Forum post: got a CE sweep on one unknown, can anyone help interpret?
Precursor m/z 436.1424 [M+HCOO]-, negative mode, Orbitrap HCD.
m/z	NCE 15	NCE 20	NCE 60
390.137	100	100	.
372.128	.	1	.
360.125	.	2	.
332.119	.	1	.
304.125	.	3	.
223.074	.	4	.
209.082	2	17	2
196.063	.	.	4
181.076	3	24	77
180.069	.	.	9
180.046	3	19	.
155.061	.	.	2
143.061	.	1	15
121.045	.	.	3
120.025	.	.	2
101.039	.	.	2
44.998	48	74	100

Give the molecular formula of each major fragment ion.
390.137 C21H17FN5O2-
Identify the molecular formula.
C21H18FN5O2
Structure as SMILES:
n1ccc2c(-n3nnc(C(=O)NC(CO)c4ccc(F)cc4)c3C)cccc2c1
